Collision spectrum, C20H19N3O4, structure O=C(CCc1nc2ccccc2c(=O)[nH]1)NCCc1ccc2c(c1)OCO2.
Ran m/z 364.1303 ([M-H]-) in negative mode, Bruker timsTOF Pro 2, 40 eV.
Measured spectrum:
171.0561; 999 C10H7N2O-
199.0509; 594 C11H7N2O2-
173.0721; 89 C10H9N2O-
364.1303; 86 C20H18N3O4-
216.0775; 56 C11H10N3O2-
158.0483; 22 C9H6N2O-
